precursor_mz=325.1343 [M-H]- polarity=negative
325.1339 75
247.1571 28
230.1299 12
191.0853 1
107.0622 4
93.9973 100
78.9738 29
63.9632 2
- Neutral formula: C14H22N4O3S
- What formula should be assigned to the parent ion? C14H21N4O3S-
- What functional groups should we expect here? amide; sulfonamide; piperidine; pyrazole
- What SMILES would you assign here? CS(=O)(=O)NCC1CCCCN1C(=O)c1n[nH]c2c1CCC2
- Which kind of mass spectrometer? Bruker timsTOF Pro 2
- Which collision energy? 20/40/60 eV combined
- CCS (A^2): 179.7
